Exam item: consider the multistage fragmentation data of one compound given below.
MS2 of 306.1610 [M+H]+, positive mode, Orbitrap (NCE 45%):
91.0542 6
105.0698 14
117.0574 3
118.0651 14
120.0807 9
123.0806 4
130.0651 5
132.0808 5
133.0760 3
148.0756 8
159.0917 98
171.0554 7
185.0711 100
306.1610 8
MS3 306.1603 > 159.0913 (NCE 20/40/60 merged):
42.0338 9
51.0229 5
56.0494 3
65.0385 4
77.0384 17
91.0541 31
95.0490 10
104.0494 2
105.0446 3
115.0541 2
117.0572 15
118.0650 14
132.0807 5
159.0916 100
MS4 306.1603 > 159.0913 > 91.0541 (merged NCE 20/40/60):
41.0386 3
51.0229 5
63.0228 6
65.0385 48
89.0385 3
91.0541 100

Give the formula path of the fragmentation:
C19H20N3O+ -(C9H9NO)-> C10H11N2+ -(C3H4N2)-> C7H7+
formula: C19H19N3O
smiles: Cc1ccc(C)c(NC(=O)c2cc(C)nn2-c2ccccc2)c1
